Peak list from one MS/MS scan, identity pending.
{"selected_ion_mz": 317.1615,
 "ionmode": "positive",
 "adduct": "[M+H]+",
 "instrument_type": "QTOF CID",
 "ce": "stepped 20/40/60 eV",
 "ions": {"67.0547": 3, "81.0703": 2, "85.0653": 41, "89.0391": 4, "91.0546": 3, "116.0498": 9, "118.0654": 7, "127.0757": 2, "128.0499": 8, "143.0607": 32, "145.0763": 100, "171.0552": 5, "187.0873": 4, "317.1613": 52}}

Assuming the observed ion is [M+H]+, M is 317.1615 - 1.0073 = 316.1542 Da.
Even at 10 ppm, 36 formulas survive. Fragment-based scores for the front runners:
C16H20N4O3 +2.2 ppm, 100%
C10H21N8O2P +5.4 ppm, 82%
C14H17FN8 -5.7 ppm, 76%
C9H17FN10O2 +7.0 ppm, 82%
C11H18F2N8O -9.3 ppm, 79%
Record: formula C16H20N4O3; mass accuracy +2.2 ppm; RDBE 9; chosen by fragment support.
Fragment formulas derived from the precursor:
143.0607 C9H7N2+, loss of C7H14N2O3
128.0499 C9H6N+, loss of C7H15N3O3
118.0654 C8H8N+, loss of C8H13N3O3
116.0498 C8H6N+, loss of C8H15N3O3
91.0546 C7H7+, loss of C9H14N4O3
89.0391 C7H5+, loss of C9H16N4O3
85.0653 C5H9O+, loss of C11H12N4O2
Candidate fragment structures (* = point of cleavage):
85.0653 *C1CCCCO1
Solution: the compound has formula C16H20N4O3 and SMILES N(C(=O)CC1CCCCO1)c1ccc(-n2cc(CO)nn2)cc1.
